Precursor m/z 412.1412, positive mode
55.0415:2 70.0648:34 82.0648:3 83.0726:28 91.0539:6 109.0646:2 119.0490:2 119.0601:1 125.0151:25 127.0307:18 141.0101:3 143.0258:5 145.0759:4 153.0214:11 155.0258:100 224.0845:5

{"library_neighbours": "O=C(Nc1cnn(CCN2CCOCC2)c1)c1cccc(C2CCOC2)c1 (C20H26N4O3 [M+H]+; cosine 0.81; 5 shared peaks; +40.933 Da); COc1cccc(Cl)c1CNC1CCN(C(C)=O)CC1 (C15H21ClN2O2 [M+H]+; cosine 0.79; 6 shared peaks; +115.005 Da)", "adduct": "[M+H]+", "formula": "C22H22ClN3O3", "fragments": "224.0845 C12H15ClNO+, 155.0258 C8H8ClO+, 143.0258 C7H8ClO+, 127.0307 C7H8Cl+, 125.0151 C7H6Cl+, 91.0539 C7H7+, 83.0726 C5H9N+, 70.0648 C4H8N+", "diagnostic_ions": "125.0151 = chlorobenzyl, 70.0648 = pyrrolinium (proline/pyrrolidine immonium)", "smiles": "c1(OCC(=O)N2CCCC2c2nc(-c3cccc(C)c3)no2)ccc(Cl)cc1C", "name": "2-(4-CHLORO-2-METHYLPHENOXY)-1-{2-[3-(3-METHYLPHENYL)-1,2,4-OXADIAZOL-5-YL]PYRROLIDIN-1-YL}ETHAN-1-ONE", "instrument": "Orbitrap ID-X", "collision_energy": "NCE 60%"}
